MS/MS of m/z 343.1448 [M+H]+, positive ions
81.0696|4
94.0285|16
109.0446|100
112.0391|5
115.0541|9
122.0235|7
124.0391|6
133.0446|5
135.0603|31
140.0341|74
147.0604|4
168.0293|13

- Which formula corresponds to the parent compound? C19H19FN2O3
- Any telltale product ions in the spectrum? 109.0446 = fluorobenzyl
- Structure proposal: O=C(O)c1cccc(C(=O)N2CCCCC2Cc2ccc(F)cc2)n1
- MS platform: Orbitrap ID-X
- CE: NCE 60%
